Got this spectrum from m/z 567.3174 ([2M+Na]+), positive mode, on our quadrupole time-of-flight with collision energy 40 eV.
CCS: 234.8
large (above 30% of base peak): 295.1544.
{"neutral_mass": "272.1637", "formula": "C15H20N4O"}
